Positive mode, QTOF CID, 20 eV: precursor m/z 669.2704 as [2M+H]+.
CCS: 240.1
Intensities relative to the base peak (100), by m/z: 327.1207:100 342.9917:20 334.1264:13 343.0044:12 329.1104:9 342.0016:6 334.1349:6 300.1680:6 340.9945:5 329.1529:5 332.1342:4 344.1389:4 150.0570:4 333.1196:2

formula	C20H18N2O3
groups	amide; benzene ring; pyridine
smiles	Cc1cccc2c1OCCC2NC(=O)c1c[nH]c(=O)c2ccccc12
